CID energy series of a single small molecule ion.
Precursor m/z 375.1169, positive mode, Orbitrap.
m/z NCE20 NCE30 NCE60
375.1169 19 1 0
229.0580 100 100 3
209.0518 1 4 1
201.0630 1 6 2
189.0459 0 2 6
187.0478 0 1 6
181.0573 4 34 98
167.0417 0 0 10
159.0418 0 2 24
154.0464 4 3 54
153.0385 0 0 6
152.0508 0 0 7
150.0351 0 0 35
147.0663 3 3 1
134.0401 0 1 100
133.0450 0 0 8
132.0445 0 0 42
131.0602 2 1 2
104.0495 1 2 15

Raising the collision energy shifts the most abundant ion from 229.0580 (C10H8F3N2O+) to 134.0401 (C8H5FN+).
Adduct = [M+H]+
Formula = C17H13F3N6O
Class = Azoles / Tetrazoles
Smiles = O=C(Cn1nnc(-c2ccccc2)n1)NN=Cc1ccccc1C(F)(F)F
